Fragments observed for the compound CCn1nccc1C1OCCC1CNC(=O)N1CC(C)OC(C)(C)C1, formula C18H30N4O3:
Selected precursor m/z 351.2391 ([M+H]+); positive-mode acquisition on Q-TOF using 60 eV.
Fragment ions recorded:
Intense, 30-100% at m/z 121.0769	167.1190	94.0659	137.1081	81.0451	73.0652.
Moderate, 5-30% at m/z 109.0766	149.1078	119.0613	133.0774	84.0448	136.1000	106.0656	107.0616	83.0497	80.0496.
